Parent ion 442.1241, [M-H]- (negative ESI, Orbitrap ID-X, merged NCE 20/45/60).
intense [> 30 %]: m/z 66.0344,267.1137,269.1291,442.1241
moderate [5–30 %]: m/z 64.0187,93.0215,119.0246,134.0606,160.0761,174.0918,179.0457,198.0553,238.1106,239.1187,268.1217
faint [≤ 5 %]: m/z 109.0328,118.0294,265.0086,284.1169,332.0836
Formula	C22H22FN3O4S
Smiles	C1CC1N(Cc1ccc(OC)cc1)C(=O)c1cc(S(=O)(=O)Nc2ccccc2F)c[nH]1
